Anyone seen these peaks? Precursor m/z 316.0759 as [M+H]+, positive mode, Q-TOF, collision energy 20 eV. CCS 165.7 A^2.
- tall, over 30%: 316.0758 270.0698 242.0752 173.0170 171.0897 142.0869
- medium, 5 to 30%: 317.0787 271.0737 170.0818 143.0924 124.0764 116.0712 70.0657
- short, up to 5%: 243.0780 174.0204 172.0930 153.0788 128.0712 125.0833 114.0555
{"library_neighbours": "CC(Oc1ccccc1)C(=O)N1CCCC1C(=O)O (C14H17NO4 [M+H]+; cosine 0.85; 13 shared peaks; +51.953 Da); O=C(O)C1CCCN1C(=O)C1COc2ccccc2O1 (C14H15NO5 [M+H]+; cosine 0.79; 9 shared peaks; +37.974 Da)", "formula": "C14H15ClFNO4", "precursor_ion": "C14H16ClFNO4+", "fragments": "270.0698 C13H14ClFNO2+, 242.0752 C12H14ClFNO+, 173.0170 C8H7ClFO+, 171.0897 C8H13NO3+, 142.0869 C7H12NO2+, 116.0712 C5H10NO2+, 70.0657 C4H8N+", "smiles": "CC(Oc1ccc(F)cc1Cl)C(=O)N1CCCC1C(=O)O"}
